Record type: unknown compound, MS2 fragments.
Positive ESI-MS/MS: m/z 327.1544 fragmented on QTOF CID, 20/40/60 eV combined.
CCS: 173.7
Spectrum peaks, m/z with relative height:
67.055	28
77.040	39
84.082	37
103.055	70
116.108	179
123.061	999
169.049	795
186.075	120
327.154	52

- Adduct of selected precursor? [M+H]+
- Molecular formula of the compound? C16H23FN2O2S
- Which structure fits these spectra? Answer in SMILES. COC1CCC(NC(=O)NCc2ccc(F)cc2CSC)C1
- Proper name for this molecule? 1-({4-fluoro-2-[(methylsulfanyl)methyl]phenyl}methyl)-3-(3-methoxycyclopentyl)urea
